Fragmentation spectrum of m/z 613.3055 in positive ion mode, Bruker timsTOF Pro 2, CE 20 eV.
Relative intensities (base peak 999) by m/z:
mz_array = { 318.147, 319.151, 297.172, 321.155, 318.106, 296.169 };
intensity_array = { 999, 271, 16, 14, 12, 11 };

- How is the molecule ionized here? [2M+Na]+
- Based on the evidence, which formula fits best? C19H21NO2
- Give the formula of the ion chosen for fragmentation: C38H42N2NaO4+
- Assign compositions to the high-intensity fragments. 318.147 C19H21NNaO2+
